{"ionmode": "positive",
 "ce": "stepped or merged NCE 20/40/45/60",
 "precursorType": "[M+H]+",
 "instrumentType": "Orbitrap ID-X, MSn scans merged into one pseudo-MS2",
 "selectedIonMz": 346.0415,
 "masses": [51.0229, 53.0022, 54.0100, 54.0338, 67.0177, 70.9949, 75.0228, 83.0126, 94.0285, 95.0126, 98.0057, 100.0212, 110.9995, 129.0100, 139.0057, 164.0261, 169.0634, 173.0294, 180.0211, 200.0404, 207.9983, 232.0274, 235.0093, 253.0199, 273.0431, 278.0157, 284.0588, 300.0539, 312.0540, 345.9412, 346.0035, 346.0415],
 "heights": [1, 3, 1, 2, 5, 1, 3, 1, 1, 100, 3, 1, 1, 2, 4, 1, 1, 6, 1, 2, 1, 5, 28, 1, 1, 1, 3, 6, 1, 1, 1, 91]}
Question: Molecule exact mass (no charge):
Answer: 345.0339
Question: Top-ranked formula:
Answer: C16H12ClN3O2S
Question: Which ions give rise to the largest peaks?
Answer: 300.0539 C15H11ClN3O2+, 235.0093 C11H8ClN2S+, 232.0274 C11H7ClN3O+, 95.0126 C5H3O2+, 67.0177 C4H3O+
Question: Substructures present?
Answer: amide; thioether; benzene ring; furan; pyrazole; aryl chloride
Question: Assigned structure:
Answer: O=C(Nc1c2c(nn1-c1cccc(Cl)c1)CSC2)c1ccco1
